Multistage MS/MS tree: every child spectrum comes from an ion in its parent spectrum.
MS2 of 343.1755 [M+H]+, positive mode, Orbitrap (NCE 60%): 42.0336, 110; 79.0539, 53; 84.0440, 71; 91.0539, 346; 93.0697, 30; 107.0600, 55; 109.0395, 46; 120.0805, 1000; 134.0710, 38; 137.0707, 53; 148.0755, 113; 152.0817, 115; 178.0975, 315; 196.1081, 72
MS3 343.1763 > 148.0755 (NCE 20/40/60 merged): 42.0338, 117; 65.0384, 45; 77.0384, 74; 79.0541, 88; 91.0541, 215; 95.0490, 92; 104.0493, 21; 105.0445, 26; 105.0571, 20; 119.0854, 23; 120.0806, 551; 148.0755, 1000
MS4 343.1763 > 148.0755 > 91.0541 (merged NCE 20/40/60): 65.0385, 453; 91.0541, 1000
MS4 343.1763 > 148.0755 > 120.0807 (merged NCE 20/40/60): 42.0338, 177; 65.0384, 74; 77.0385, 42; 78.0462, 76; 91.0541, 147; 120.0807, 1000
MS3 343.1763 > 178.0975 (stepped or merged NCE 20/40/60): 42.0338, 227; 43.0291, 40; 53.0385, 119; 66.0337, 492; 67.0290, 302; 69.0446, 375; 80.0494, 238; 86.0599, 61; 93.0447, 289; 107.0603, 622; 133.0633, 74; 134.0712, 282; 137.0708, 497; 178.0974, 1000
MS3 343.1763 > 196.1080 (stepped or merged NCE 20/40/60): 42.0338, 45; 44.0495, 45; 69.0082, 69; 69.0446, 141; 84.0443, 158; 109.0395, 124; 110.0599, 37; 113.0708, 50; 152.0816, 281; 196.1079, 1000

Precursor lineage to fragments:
C18H23N4O3+ -(C9H13N3O2)-> C9H10NO+ -(C2H3NO)-> C7H7+
C18H23N4O3+ -(C9H13N3O2)-> C9H10NO+ -(CO)-> C8H10N+
C18H23N4O3+ -(C9H11NO2)-> C9H12N3O+
C18H23N4O3+ -(C9H9NO)-> C9H14N3O2+
FORMULA	C18H22N4O3
CLASS	Benzene and substituted derivatives / Anilides
NAME	N-METHYL-2-[4-METHYL-2-(MORPHOLIN-4-YL)-6-OXO-1,6-DIHYDROPYRIMIDIN-1-YL]-N-PHENYLACETAMIDE
SMILES	Cc1cc(=O)n(CC(=O)N(C)c2ccccc2)c(N2CCOCC2)n1
